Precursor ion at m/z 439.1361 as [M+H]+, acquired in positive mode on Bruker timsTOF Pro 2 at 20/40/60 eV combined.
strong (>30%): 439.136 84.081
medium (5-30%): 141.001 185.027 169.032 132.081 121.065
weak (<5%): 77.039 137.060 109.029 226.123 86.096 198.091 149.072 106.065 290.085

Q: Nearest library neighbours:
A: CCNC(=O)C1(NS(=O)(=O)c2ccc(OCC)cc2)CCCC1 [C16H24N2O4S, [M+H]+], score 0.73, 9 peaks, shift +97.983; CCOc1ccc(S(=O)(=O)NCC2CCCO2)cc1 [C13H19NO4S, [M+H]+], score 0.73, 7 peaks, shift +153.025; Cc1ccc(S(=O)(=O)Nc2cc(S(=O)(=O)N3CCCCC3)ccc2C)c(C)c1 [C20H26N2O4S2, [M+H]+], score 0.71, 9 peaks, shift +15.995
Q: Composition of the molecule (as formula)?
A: C20H26N2O5S2
Q: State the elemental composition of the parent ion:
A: C20H27N2O5S2+
Q: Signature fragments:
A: 84.081 = tetrahydropyridinium (piperidine type), 77.039 = phenyl
Q: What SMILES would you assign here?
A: c1(NS(=O)(=O)c2ccc(OCC)cc2)cc(S(=O)(=O)N2CCCCC2)ccc1C
